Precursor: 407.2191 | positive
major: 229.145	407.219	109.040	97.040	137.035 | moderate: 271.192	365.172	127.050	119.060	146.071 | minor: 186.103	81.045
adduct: [M+H]+
neutral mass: 406.2117
candidate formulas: C22H26N6O2 (+0.2 ppm), C18H35Cl2F3N2 (-2.7 ppm), C11H29ClF2N10O2 (-3.3 ppm), C17H26F4N6O (+3.4 ppm); 46 CHNOPSFCl formulas within 5 ppm
formula: C22H26N6O2
fragments: 271.192 C16H23N4+, 229.145 C13H17N4+, 137.035 C6H5N2O2+, 109.040 C5H5N2O+, 97.040 C4H5N2O+
smiles: CC(C)n1c(N2CC3CN(C(=O)Cn4ncccc4=O)CC3C2)nc2ccccc21
instrument: Orbitrap ID-X, MSn scans merged into one pseudo-MS2
collision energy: merged NCE 20/40/45/60
